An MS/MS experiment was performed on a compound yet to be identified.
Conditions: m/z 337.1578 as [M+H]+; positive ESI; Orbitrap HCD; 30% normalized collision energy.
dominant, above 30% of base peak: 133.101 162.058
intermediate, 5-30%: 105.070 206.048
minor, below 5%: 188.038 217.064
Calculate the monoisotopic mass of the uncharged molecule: 336.1508. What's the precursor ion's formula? C17H25N2O3S+. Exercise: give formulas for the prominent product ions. 162.058 C6H12NO2S+; 133.101 C10H13+; 105.070 C8H9+. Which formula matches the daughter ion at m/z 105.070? C8H9+. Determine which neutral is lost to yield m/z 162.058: C11H13NO. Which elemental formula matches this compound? C17H24N2O3S. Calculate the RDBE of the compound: 7. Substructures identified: sulfone, urea, benzene ring, pyrrolidine. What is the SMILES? CC(C)c1ccccc1CNC(=O)N1CC2CCS(=O)(=O)C2C1.
